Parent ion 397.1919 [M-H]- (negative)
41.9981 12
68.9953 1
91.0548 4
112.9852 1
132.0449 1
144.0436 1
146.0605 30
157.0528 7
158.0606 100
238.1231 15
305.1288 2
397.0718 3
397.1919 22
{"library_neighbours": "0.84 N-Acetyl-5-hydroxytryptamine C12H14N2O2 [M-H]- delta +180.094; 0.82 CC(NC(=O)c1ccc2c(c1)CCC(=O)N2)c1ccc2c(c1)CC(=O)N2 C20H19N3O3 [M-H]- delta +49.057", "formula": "C26H26N2O2", "fragments": "238.1231 C16H16NO-, 158.0606 C10H8NO-, 157.0528 C10H7NO-, 146.0605 C9H8NO-, 41.9981 CNO-", "smiles": "C(=O)(NC(C)c1ccc2c(c1)CC(=O)N2)C(Cc1ccccc1)Cc1ccccc1", "instrument": "Orbitrap ID-X", "collision_energy": "NCE 20/30/60 merged"}
